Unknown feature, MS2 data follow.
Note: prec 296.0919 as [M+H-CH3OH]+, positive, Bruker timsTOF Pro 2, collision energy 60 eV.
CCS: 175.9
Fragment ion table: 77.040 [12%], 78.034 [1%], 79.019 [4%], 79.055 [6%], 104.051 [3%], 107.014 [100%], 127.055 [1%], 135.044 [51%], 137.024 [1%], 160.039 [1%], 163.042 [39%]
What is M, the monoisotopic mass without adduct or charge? 327.1107. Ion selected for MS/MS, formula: C17H14NO4+. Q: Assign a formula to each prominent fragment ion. 135.044 C8H7O2+, 107.014 C6H3O2+, 104.051 C7H6N+, 79.055 C6H7+, 79.019 C5H3O+, 77.040 C6H5+. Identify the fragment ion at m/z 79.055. C6H7+. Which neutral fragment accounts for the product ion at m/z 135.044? C9H7NO2. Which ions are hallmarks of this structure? 77.040 = phenyl. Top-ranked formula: C18H17NO5. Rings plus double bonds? 11. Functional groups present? ester; amide; methoxy; benzene ring. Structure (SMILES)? COC(=O)c1c(C)cccc1NC(=O)c1ccc2c(c1)OCCO2.
